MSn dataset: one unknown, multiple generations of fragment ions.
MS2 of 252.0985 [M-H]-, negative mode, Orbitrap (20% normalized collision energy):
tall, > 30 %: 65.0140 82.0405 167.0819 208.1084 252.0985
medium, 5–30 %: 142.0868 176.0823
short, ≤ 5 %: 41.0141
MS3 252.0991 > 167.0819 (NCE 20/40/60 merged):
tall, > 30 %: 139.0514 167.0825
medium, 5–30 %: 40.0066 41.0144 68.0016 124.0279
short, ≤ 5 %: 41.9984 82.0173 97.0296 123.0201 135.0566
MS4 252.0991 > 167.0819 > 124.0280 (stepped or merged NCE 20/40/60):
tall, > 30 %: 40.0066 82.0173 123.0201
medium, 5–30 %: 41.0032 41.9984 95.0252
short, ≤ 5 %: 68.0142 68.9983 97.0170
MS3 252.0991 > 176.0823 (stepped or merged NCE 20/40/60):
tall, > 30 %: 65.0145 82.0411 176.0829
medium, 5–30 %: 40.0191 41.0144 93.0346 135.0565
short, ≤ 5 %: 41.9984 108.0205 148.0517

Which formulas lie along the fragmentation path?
C11H14N3O4- -(C2H4O3)-> C9H10N3O-
Q: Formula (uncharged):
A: C11H15N3O4
Q: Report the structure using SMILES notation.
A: COC1(CC(=O)Nc2cc(C(=O)O)[nH]n2)CCC1
Q: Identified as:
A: 5-[2-(1-methoxycyclobutyl)acetamido]-1H-pyrazole-3-carboxylic acid
